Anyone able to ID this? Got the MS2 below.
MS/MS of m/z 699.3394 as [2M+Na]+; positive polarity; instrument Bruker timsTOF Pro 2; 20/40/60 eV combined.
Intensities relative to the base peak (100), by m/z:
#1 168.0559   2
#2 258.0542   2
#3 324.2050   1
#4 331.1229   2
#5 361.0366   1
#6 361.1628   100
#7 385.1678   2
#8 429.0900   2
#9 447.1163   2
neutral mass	338.1743
formula	C19H22N4O2
rdbe	11
groups	amide; benzene ring; pyridine; pyrazole
smiles	Cc1cc(C)n(CC(C)CNC(=O)c2cc3ccccc3c(=O)[nH]2)n1
name	N-[3-(3,5-dimethyl-1H-pyrazol-1-yl)-2-methylpropyl]-1-oxo-1,2-dihydroisoquinoline-3-carboxamide
